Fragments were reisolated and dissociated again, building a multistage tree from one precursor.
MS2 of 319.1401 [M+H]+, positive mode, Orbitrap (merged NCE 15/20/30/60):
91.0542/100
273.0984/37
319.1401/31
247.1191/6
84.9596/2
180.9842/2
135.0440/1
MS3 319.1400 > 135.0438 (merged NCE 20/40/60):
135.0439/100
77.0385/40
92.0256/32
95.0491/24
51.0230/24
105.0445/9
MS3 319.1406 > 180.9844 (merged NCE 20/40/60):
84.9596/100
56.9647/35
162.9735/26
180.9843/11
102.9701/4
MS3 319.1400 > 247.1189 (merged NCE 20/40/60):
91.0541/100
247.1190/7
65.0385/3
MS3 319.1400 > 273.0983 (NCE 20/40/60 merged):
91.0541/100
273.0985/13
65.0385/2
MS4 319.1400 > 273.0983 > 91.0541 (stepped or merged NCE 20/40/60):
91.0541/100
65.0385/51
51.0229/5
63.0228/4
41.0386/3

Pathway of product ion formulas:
C15H19N4O4+ -(C3H4O2)-> C12H15N4O2+
C15H19N4O4+ -(C2H6O)-> C13H13N4O3+ -(C6H6N4O3)-> C7H7+
Which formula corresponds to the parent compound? C15H18N4O4. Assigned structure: C(=O)(OCC)N(C)c1c(N)n(Cc2ccccc2)c(=O)[nH]c1=O.
